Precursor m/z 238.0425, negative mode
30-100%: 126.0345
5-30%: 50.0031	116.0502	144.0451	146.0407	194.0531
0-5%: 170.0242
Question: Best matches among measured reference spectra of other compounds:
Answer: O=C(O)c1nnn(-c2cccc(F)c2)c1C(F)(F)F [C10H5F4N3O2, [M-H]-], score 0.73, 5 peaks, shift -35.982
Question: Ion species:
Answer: [M-H]-
Question: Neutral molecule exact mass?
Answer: 239.0506
Question: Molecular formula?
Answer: C10H7F2N3O2
Question: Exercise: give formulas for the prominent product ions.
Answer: 194.0531 C9H6F2N3-
Question: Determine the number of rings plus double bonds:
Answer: 8
Question: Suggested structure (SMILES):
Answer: O=C(O)c1nnn(-c2ccccc2)c1C(F)F
Question: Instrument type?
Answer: Orbitrap ID-X
Question: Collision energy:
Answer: NCE 20%
